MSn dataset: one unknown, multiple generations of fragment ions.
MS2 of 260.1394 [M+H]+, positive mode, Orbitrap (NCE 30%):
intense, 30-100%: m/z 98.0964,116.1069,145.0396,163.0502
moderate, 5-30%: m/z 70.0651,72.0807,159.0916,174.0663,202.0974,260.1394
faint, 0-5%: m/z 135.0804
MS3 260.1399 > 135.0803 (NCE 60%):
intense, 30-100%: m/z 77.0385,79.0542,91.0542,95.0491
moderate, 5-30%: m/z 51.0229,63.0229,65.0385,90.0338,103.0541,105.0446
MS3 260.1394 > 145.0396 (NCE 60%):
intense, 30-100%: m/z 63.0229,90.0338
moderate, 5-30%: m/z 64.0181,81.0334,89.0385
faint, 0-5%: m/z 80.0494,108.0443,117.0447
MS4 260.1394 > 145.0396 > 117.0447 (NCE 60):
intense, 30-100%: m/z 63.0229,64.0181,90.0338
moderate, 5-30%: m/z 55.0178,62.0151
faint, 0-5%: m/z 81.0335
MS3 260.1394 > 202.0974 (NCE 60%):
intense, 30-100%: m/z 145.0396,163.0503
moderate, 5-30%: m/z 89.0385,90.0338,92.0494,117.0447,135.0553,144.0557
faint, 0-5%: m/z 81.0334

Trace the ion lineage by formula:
C14H18N3O2+ -(C6H13NO)-> C8H5N2O+ -(CO)-> C7H5N2+
C14H18N3O2+ -(C3H6O)-> C11H12N3O+
{"formula": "C14H17N3O2", "smiles": "CC1CN(C(=O)c2n[nH]c3ccccc23)CCCO1"}
